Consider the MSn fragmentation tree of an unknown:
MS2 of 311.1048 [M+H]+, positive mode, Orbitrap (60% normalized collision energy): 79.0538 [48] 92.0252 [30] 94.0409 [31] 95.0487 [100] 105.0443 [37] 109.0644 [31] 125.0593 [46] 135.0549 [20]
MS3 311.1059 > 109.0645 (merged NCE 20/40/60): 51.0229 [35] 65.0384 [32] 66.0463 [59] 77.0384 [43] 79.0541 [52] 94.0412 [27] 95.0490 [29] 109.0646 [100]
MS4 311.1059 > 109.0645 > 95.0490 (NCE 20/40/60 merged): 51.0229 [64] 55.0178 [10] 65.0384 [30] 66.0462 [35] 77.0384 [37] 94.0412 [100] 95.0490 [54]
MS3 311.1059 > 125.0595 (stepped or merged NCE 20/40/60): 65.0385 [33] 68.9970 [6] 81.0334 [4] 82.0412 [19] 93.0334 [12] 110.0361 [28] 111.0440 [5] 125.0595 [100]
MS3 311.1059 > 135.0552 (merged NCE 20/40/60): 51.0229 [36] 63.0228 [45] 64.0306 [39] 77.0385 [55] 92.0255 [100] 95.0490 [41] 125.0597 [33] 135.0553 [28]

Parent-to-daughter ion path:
C14H19N2O4S+ -(C7H10N2O3S)-> C7H9O+ -(CH2)-> C6H7O+
C14H19N2O4S+ -(C7H10N2O2S)-> C7H9O2+
1. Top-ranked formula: C14H18N2O4S
2. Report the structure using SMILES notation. CCCc1nccn1S(=O)(=O)c1cc(OC)ccc1OC
